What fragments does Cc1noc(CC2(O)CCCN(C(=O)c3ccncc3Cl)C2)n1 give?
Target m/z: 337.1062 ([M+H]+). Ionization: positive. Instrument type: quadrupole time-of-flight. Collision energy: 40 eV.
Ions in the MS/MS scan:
84.9840 3
111.9951 19 C5H3ClN+
114.0103 5 C5H5ClN+
139.9903 100 C6H3ClNO+
235.0638 6 C12H12ClN2O+
239.0586 6 C11H12ClN2O2+
